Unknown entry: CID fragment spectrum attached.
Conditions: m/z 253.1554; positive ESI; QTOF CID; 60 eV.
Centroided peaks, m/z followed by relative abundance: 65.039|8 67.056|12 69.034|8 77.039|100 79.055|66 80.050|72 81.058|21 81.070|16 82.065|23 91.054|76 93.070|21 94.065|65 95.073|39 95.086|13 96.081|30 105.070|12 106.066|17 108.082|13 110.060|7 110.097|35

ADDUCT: [M+H]+
FORMULA: C13H20N2O3
SMILES: CC1(C)CN(C(=O)C(=O)NC2CC2)C2COCC21
